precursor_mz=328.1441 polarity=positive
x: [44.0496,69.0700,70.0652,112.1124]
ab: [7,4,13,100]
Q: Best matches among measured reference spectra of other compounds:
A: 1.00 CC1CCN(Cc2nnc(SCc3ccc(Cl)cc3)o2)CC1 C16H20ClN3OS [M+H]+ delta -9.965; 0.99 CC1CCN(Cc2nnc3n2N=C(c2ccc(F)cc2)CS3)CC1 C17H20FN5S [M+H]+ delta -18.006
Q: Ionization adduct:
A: [M+H]+
Q: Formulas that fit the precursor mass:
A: C13H21N5O3S (+1.0 ppm), C15H22ClF4N (-2.6 ppm), C8H16F3N9O2 (-3.3 ppm), C18H18FN3O2 (-4.5 ppm), C12H26ClN3O3S (-4.6 ppm); 22 CHNOPSFCl formulas within 5 ppm
Q: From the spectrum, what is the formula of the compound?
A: C13H21N5O3S
Q: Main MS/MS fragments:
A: 112.1124 C7H14N+, 70.0652 C4H8N+, 44.0496 C2H6N+
Q: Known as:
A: N-methyl-N'-[({5-[(4-methyl-1-piperidinyl)methyl]-1,3,4-oxadiazol-2-yl}sulfanyl)acetyl]urea
Q: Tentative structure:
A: CNC(=O)NC(=O)CSc1nnc(CN2CCC(C)CC2)o1
Q: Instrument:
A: Orbitrap ID-X
Q: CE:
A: NCE 60%
